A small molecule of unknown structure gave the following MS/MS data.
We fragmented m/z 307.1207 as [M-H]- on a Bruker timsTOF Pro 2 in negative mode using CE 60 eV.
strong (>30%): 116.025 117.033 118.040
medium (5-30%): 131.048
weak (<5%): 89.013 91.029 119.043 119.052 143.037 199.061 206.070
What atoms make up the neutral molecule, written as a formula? C17H16N4O2. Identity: 4-{3H-imidazo[4,5-b]pyridine-5-carbonyl}-2-phenylmorpholine. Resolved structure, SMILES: O=C(c1ccc2nc[nH]c2n1)N1CCOC(c2ccccc2)C1.
